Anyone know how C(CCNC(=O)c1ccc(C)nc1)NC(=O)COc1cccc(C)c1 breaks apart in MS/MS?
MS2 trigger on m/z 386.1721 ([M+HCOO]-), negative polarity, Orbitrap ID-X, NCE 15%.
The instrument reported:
Strong: 340.166
Medium: 44.998 / 282.160
